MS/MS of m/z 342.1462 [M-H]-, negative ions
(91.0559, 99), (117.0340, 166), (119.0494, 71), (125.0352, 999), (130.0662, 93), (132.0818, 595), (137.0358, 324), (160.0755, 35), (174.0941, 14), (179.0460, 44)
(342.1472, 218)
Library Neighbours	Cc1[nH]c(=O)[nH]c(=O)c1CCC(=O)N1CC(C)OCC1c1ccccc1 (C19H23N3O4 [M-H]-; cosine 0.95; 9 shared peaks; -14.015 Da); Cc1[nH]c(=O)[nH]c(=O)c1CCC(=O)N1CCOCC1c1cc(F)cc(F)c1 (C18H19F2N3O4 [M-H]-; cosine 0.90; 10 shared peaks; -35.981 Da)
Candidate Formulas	C18H21N3O4 (+0.8 ppm), C13H21F4N3O3 (+4.6 ppm), C10H26ClN7O2S (-6.5 ppm); 52 CHNOPSFCl formulas within 10 ppm
Formula	C18H21N3O4
Fragments	179.0460 C8H7N2O3-; 137.0358 C6H5N2O2-; 132.0818 C9H10N-; 130.0662 C9H8N-; 125.0352 C5H5N2O2-; 119.0494 C8H7O-; 117.0340 C8H5O-; 91.0559 C7H7-
Smiles	Cc1[nH]c(=O)[nH]c(=O)c1CCC(=O)N1CCOCC1c1ccccc1
Instrument	Bruker timsTOF Pro 2
Collision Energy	40 eV
Ccs	181.5
